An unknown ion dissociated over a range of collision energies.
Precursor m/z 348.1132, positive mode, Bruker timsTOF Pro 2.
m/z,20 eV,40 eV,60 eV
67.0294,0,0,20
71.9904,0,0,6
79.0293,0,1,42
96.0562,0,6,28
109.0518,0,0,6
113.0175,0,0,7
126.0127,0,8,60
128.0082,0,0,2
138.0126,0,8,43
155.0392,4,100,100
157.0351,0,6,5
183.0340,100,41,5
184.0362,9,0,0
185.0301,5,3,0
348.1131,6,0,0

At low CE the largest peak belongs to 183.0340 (C6H7N4OS+); by high CE, 155.0392 (C5H7N4S+) is largest.
Question: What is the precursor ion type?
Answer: [M+H]+
Question: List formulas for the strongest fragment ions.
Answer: 183.0340 C6H7N4OS+; 155.0392 C5H7N4S+; 138.0126 C5H4N3S+; 126.0127 C4H4N3S+; 96.0562 C4H6N3+; 79.0293 C4H3N2+
Question: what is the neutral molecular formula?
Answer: C15H17N5O3S
Question: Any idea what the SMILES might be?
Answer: Nc1cc(N)nc(SCC(=O)Nc2ccc3c(c2)OCCCO3)n1
